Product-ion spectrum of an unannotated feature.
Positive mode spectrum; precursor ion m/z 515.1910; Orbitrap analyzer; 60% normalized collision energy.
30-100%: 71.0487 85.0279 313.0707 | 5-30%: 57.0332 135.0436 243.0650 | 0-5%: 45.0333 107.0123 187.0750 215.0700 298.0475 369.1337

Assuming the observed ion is [M+H]+, M is 515.1910 - 1.0073 = 514.1837 Da.
5 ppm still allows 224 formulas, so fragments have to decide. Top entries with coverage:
C22H35N4O4PS2 0.0 ppm, 100%
C21H23FN10O5 +0.1 ppm, 99%
C27H30O10 -0.3 ppm, 100%
Result: C27H30O10 (-0.3 ppm, RDBE 13). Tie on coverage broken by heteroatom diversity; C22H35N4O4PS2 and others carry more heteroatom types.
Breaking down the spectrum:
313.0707 C17H13O6+, loss of C10H18O4
243.0650 C14H11O4+, loss of C13H20O6
85.0279 C4H5O2+, loss of C23H26O8
71.0487 C4H7O+, loss of C23H24O9
57.0332 C3H5O+, loss of C24H26O9
Which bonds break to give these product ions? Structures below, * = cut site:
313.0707 *Cc1c(O)cc(O)c2c(=O)c(O*)c(-c3ccc(OC)cc3)oc12
243.0650 *c1oc2c(CC=C(C)C)c(O)cc(O)c2c(=O)c1*
85.0279 *C(C)C(O)C(*)O
57.0332 *C(C)C(*)O
Hit: Baohuoside I, C27H30O10, COc1ccc(-c2oc3c(CC=C(C)C)c(O)cc(O)c3c(=O)c2OC2OC(C)C(O)C(O)C2O)cc1
What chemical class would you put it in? Flavonoid glycosides
Family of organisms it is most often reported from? Berberidaceae
